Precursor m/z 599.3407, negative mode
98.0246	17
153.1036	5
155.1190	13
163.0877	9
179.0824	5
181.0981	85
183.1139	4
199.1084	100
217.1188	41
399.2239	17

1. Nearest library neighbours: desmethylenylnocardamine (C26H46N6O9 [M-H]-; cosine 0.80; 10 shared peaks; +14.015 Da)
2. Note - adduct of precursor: [M-H]-
3. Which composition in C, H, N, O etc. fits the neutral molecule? C27H48N6O9
4. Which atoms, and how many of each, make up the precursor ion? C27H47N6O9-
5. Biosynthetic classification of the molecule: Amino acids and Peptides / Oligopeptides / Cyclic peptides
6. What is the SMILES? O=C1CCC(=O)N(O)CCCCCNC(=O)CCC(=O)N(O)CCCCCNC(=O)CCC(=O)N(O)CCCCCN1
7. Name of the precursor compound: Nocardamine
8. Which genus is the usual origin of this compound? Streptomyces
9. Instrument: Orbitrap ID-X
10. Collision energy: NCE 30%
